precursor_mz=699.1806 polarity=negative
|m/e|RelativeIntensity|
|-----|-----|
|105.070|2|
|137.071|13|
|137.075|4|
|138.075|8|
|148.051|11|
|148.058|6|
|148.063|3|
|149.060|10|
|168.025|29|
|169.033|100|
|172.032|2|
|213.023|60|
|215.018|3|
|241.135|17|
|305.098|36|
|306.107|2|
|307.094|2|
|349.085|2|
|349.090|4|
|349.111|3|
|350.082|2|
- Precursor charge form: [2M-H]-
- What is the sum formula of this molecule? C16H18N2O5S
- Which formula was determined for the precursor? C32H35N4O10S2-
- Product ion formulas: 213.023 C9H9O4S-; 169.033 C8H9O2S-; 149.060 C9H9O2-; 137.071 C7H9N2O-
- Translate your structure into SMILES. Cc1cc(S(=O)(=O)Nc2c(C)ccn(C)c2=O)cc(C(=O)O)c1C
- Which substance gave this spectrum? 5-[(1,4-dimethyl-2-oxo-1,2-dihydropyridin-3-yl)sulfamoyl]-2,3-dimethylbenzoic acid
- Instrument: Bruker timsTOF Pro 2
- Energy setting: 60 eV
- CCS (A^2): 247.4
